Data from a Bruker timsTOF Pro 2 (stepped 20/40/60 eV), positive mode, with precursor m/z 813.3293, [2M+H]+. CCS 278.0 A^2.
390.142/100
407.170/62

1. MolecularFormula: C20H21F3N4O2
2. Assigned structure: NC(=O)c1cnn2c1CC(CNC(=O)C1(c3cccc(C(F)(F)F)c3)CC1)CC2
